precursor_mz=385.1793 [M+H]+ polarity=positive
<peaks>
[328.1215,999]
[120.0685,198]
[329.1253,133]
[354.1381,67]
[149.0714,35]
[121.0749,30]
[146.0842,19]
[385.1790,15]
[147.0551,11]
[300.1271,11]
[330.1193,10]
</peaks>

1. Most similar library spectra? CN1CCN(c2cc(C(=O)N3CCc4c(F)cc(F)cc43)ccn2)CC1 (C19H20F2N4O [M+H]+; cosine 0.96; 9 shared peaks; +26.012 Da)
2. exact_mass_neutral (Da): 384.1717
3. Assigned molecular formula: C21H25ClN4O
4. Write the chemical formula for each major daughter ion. 354.1381 C20H21ClN3O+, 328.1215 C18H19ClN3O+, 149.0714 C8H9N2O+, 120.0685 C7H8N2+
5. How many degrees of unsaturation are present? 11
6. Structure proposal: c1cnc(N2CCN(C)CC2)cc1C(=O)N1CC(C)(C)c2c(Cl)cccc21
7. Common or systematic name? 4-chloro-3,3-dimethyl-1-[2-(4-methylpiperazin-1-yl)pyridine-4-carbonyl]-2,3-dihydro-1H-indole
8. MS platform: Bruker timsTOF Pro 2
9. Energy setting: 40 eV
10. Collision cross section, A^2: 200.6
